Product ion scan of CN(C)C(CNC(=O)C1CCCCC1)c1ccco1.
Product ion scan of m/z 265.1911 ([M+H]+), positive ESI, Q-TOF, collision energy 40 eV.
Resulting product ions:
83.0861 (100, C6H11+), 110.0605 (70, C6H8NO+), 82.0659 (24, C5H8N+), 83.0496 (3, C5H7O+), 80.0496 (3, C5H6N+), 92.0504 (2, C6H6N+)
Collision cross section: 164.2
